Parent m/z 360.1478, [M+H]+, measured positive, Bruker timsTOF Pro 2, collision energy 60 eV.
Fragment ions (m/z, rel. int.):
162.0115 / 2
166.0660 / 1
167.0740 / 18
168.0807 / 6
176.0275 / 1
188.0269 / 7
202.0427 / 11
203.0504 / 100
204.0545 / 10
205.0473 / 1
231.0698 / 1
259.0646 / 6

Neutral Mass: 359.1401
Formula: C19H22ClN3O2
Smiles: CNC(=O)C(C)(C)CNC(=O)c1cc(C2CC2)nc2ccc(Cl)cc12
